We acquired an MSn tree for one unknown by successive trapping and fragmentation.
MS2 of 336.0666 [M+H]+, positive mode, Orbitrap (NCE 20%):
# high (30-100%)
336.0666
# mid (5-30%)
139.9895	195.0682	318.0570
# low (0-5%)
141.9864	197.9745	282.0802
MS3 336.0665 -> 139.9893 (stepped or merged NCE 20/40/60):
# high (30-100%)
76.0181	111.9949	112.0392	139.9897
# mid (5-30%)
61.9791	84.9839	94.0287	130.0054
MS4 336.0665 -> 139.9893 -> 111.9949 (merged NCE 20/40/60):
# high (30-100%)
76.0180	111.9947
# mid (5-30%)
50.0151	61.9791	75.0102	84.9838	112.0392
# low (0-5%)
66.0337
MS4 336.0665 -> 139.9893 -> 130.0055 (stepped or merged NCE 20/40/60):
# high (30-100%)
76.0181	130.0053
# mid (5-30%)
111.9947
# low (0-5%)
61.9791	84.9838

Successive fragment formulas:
C16H16Cl2N3O+ -(C10H13ClN2)-> C6H3ClNO+ -(CO)-> C5H3ClN+
Molecular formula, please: C16H15Cl2N3O
Give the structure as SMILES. O=C(Nc1cccc(Cl)c1N1CCCC1)c1cccnc1Cl
Give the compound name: 2-chloro-N-[3-chloro-2-(1-pyrrolidinyl)phenyl]nicotinamide
